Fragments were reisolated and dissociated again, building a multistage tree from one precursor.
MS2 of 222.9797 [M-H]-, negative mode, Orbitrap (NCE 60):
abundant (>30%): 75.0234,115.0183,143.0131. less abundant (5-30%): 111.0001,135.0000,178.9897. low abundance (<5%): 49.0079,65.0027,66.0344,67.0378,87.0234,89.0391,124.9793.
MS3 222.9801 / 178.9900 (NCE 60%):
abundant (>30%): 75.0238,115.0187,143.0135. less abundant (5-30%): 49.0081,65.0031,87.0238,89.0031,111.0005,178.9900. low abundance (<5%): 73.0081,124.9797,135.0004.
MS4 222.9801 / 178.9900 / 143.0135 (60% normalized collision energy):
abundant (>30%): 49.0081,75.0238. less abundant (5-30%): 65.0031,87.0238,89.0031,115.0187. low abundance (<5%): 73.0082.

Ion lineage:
C10H4ClO4-, minus CO2 gives C9H4ClO2-, minus ClH gives C9H3O2-
Identify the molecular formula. C10H5ClO4
Candidate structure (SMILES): c12ccc(Cl)cc1oc(C(=O)O)cc2=O
Substance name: 7-chloro-4-oxo-4H-chromene-2-carboxylic acid
